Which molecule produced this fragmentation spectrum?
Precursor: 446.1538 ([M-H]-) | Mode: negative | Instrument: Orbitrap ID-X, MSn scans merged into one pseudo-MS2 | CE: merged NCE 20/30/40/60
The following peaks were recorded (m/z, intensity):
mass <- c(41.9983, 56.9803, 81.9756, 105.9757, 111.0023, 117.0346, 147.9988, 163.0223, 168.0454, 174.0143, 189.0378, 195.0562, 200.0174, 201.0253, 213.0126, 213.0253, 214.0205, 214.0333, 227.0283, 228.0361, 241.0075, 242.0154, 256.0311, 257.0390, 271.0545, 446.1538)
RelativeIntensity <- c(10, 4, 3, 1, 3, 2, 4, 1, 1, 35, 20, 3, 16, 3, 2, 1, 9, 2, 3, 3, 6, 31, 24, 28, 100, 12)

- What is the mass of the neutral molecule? 447.1617
- Give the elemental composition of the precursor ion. C25H24N3O3S-
- Fragment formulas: 271.0545 C14H11N2O2S-; 257.0390 C13H9N2O2S-; 242.0154 C12H6N2O2S-
- m/z 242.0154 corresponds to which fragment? C12H6N2O2S-
- What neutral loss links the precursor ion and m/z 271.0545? C11H13NO
- Any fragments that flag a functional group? 41.9983 = cyanate
- What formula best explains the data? C25H25N3O3S
- How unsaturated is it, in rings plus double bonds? 15
- Key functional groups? amide, methoxy, benzene ring, thiophene, pyrimidine
- Give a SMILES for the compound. CCc1cccc(CC)c1NC(=O)Cn1cnc2scc(-c3ccc(OC)cc3)c2c1=O
- Name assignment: N-(2,6-diethylphenyl)-2-(5-(4-methoxyphenyl)-4-oxothieno[2,3-d]pyrimidin-3(4H)-yl)acetamide
